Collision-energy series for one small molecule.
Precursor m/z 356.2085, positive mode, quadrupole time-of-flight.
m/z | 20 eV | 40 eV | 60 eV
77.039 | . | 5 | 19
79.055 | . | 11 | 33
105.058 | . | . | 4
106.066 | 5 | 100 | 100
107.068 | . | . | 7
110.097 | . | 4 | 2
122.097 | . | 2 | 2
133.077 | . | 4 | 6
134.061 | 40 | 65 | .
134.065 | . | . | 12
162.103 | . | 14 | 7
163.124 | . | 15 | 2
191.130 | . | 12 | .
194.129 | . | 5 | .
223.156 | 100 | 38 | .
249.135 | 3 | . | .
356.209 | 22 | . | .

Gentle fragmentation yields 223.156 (C11H19N4O+) as the main ion, while stronger fragmentation makes 106.066 (C7H8N+) the main ion.
Selected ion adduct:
[M+H]+
Top-ranked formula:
C19H25N5O2
Give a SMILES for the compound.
C1CC1c1[nH]ccc1C(=O)N1CC(c2nc(COC)n[nH]2)C(C2CC2)C1
